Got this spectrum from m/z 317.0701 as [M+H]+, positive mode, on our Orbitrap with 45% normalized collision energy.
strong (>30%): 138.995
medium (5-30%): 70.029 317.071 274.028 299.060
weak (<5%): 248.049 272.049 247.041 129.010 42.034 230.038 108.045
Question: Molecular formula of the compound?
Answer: C16H13ClN2O3
Question: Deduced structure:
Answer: O=C(Nc1ccc2c(c1)C(=O)NCCO2)c1cccc(Cl)c1
